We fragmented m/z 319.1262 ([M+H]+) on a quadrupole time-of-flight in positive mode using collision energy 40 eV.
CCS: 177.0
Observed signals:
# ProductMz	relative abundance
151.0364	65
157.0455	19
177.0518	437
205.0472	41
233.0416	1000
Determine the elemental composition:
C17H16F2N2O2
Identify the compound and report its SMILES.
NC1CCN(C(=O)c2ccc(Oc3ccc(F)cc3F)cc2)C1
